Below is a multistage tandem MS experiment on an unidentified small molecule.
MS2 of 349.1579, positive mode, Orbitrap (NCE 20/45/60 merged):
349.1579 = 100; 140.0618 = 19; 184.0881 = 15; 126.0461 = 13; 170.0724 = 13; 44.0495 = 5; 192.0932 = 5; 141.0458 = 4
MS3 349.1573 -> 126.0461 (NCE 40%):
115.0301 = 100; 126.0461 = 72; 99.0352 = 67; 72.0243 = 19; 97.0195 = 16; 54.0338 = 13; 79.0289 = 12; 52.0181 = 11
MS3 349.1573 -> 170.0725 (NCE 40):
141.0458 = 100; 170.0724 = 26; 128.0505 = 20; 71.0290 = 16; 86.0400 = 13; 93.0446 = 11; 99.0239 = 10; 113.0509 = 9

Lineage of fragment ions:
C16H19F2N6O+ -(C11H14FN3O)-> C5H5FN3+
C16H19F2N6O+ -(C9H10FN3)-> C7H9FN3O+
1. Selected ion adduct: [M+H]+
2. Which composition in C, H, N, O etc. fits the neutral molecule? C16H18F2N6O
3. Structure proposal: CCc1nc(N2CC3CN(c4ncc(F)cn4)CC3C2)[nH]c(=O)c1F
